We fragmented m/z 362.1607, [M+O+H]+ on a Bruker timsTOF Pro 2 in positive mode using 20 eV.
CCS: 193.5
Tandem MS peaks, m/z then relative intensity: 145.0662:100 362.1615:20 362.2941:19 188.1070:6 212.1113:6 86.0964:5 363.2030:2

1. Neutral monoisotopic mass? 345.1590
2. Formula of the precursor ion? C20H20N5O2+
3. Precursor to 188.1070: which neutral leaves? C8H6N4O
4. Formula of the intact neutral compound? C20H19N5O
5. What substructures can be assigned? amide; benzene ring; pyridine
6. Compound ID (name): 3-[7-(2,3-dihydro-1H-indene-5-carbonyl)-5H,6H,7H,8H-[1,2,4]triazolo[4,3-a]pyrazin-3-yl]pyridine
7. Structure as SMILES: O=C(c1ccc2c(c1)CCC2)N1CCn2c(nnc2-c2cccnc2)C1
